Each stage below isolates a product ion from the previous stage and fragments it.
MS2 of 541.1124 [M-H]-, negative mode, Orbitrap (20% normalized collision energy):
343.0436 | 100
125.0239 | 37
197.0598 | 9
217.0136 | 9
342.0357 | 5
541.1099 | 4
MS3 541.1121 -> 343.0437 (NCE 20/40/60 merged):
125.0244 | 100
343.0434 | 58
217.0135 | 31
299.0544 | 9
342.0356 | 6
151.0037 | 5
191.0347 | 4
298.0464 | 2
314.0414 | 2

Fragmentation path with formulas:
C30H21O10- -(C13H10O2)-> C17H11O8-
What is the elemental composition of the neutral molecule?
C30H22O10
Deduced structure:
O=C(c1c(O)cc(O)cc1O)C(c1coc2cc(O)cc(O)c2c1=O)C(c1ccc(O)cc1)c1ccc(O)cc1
What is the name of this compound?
Chamaechromone
